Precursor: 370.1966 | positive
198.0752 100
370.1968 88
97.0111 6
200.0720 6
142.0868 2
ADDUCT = [M+H]+
NEUTRAL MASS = 369.1886
CANDIDATE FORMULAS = C18H28FN3O2S (+1.9 ppm), C13H23F4N7O (-1.9 ppm), C16H32ClNO6 (-6.7 ppm), C23H28FNS (-9.0 ppm); 51 CHNOPSFCl formulas within 10 ppm
FORMULA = C18H28FN3O2S
SMILES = CN(CC(O)CN1CCCC1=O)CC1CC(F)CN1Cc1cccs1
INSTRUMENT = Bruker timsTOF Pro 2
COLLISION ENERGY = 20 eV
CCS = 181.8
